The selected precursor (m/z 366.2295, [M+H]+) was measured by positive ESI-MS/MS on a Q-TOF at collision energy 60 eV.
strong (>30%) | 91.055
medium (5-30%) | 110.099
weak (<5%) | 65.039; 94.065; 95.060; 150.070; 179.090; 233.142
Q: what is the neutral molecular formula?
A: C21H27N5O
Q: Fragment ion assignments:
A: 233.142 C12H17N4O+, 110.099 C7H12N+, 91.055 C7H7+, 65.039 C5H5+
Q: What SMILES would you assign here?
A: O=C(C1CCc2nncn2C1)N1CCC2(CCN(Cc3ccccc3)C2)C1
